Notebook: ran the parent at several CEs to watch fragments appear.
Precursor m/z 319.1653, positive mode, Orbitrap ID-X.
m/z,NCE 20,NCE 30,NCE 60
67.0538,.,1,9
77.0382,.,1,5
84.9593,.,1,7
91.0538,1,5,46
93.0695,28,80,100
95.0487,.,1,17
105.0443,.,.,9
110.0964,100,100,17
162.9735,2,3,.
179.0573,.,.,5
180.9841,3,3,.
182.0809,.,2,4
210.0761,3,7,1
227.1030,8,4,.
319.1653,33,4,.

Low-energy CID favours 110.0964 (C7H12N+), whereas high-energy CID favours 93.0695 (C7H9+).
{"adduct": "[M+H]+", "fragments": "110.0964 C7H12N+; 95.0487 C6H7O+; 93.0695 C7H9+; 91.0538 C7H7+", "formula": "C17H22N2O4", "smiles": "COc1cc(NC(=O)N2C3C=CCC2CC3)cc(OC)c1OC"}
